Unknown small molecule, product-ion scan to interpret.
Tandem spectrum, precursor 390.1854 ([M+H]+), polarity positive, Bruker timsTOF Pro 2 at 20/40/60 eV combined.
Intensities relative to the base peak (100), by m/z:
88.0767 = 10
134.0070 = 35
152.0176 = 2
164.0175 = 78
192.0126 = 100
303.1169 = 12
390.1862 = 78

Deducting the [M+H]+ adduct from the precursor gives 390.1854 - 1.0073 = 389.1781 Da.
88 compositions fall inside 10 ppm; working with C20H27N3O3S (+2.1 ppm; RDBE 9).
Product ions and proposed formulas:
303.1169 C16H19N2O2S+, loss of morpholine (C4H9NO)
192.0126 C9H6NO2S+, loss of C11H22N2O
164.0175 C8H6NOS+, loss of C12H22N2O2
134.0070 C7H4NS+, loss of C13H24N2O3
88.0767 C4H10NO+, loss of C16H18N2O2S
Answer: C20H27N3O3S, O=C(Cn1ccc2sccc2c1=O)NCC1(N2CCOCC2)CCCCC1
